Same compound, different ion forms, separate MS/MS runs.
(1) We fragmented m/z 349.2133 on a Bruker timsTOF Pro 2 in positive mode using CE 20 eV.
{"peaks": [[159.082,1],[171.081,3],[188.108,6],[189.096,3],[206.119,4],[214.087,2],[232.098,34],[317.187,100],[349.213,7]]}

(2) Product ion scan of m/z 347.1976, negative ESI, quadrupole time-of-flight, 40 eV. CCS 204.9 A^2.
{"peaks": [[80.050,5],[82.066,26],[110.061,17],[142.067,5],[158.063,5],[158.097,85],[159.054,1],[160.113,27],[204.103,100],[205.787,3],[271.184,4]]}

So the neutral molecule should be 348.2060 from 349.2133 as [M+H]+; 348.2049 from 347.1976 as [M-H]-.
{"formula": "C19H28N2O4", "fragments": "from the [M-H]- precursor, 160.113 C11H14N-, 158.097 C11H12N-, 142.067 C10H8N-, 110.061 C6H8NO-, 82.066 C5H8N-", "smiles": "CCC(C)(CNC(=O)N1CCC(c2ccccc2C(=O)O)CC1)OC"}
